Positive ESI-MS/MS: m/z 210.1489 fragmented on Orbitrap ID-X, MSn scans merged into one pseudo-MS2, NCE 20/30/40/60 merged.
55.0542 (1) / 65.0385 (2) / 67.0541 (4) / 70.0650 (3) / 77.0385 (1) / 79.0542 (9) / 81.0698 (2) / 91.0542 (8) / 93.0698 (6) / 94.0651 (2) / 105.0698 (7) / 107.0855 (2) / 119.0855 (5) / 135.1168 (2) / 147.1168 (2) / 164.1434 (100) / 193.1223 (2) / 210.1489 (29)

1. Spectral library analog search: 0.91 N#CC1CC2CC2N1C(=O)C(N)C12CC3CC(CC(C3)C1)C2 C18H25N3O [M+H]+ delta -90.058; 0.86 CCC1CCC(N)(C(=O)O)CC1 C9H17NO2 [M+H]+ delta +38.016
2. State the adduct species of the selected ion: [M+H]+
3. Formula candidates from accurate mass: C12H19NO2 (+0.2 ppm), C5H19N7S (-3.1 ppm), C7H20ClN5 (+4.3 ppm)
4. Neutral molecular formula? C12H19NO2
5. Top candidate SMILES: NC(C(=O)O)C12CC3CC(CC(C3)C1)C2
